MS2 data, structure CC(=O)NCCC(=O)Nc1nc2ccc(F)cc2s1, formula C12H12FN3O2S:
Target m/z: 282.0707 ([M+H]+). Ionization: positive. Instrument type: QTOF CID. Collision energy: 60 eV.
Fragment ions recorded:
strong (>30%): 83.029 127.001 142.012 169.023 [C7H6FN2S+]
medium (5-30%): 72.044 [C3H6NO+] 98.040 110.040 136.043
Ion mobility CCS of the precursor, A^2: 158.5
